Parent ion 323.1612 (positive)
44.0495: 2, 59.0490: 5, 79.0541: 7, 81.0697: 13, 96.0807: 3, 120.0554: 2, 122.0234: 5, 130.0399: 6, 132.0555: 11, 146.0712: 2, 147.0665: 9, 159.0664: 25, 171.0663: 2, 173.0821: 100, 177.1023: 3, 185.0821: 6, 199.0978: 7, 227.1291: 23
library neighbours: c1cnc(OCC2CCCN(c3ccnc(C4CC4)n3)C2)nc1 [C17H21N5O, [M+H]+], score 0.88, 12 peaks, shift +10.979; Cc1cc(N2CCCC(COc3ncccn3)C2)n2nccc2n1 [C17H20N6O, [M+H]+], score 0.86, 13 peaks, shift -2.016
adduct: [M+H]+
candidate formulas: C17H18N6O (-0.9 ppm), C9H20ClFN10 (-1.8 ppm), C22H20F2 (+1.9 ppm), C15H28FO2PS (+2.4 ppm), C12H18F4N6 (+3.2 ppm); 18 CHNOPSFCl formulas within 5 ppm
formula: C17H18N6O
rdbe: 12
smiles: c1cnc(OCC2CCCN(c3ncnc4ncccc34)C2)nc1
instrument: Orbitrap ID-X
collision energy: NCE 60
